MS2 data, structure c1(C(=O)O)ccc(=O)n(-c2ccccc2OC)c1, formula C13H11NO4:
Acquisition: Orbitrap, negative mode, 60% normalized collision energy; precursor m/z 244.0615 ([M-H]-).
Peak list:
- large [>30%]: 93.034 [C6H5O-]	140.050 [C10H6N-]	157.053 [C10H7NO-]
- medium [5-30%]: 41.003	41.998 [CNO-]	107.037	118.030	134.025	142.066 [C10H8N-]	156.045 [C10H6NO-]	168.045 [C11H6NO-]	184.040 [C11H6NO2-]
- small [<5%]: 51.024	65.039 [C5H5-]	94.030 [C5H4NO-]	116.050	131.037	142.030	185.048 [C11H7NO2-]
